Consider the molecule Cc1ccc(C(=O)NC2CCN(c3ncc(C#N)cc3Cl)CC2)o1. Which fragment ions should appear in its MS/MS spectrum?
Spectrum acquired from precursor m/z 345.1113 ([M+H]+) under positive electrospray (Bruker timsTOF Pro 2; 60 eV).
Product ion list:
**Tall, above 30% of base peak** 109.029 / 136.991 / 166.017
**Medium, 5-30%** 92.037 / 103.029 / 130.041 / 139.007 / 156.056 / 164.001 / 192.033
**Short, below 5%** 76.018 / 101.014 / 109.979 / 178.017
CCS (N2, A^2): 182.1
